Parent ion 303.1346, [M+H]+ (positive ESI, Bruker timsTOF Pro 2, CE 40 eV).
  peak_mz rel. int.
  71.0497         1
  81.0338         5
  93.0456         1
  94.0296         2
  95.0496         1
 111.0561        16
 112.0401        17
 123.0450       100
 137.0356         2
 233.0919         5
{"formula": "C16H18N2O4", "fragments": "233.0919 C12H13N2O3+; 123.0450 C7H7O2+; 111.0561 C5H7N2O+", "smiles": "C(=O)(Nc1ccnc(OC2CCOC2)c1)c1cc(C)oc1C"}
